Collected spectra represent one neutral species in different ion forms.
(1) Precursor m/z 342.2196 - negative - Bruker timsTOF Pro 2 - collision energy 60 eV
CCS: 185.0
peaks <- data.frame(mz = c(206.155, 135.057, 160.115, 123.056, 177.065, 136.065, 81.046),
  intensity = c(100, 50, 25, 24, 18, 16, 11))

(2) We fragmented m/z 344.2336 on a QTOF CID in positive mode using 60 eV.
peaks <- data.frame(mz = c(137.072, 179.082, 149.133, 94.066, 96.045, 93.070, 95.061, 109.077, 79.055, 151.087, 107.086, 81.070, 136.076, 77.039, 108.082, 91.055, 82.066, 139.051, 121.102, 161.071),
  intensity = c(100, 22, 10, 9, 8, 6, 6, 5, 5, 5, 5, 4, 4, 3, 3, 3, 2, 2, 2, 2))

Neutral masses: 343.2269 from 342.2196 as [M-H]-, 343.2263 from 344.2336 as [M+H]+.
Formula: C20H29N3O2
Fragments: from the [M-H]- precursor, 206.155 C13H20NO-, 177.065 C9H9N2O2-, 135.057 C7H7N2O-, 123.056 C6H7N2O-, 81.046 C4H5N2-
Smiles: Cc1nc(=O)[nH]c(C)c1CCC(=O)NCC1C2CC3CC(C2)CC1C3
Name: N-[(adamantan-2-yl)methyl]-3-(4,6-dimethyl-2-oxo-1,2-dihydropyrimidin-5-yl)propanamide
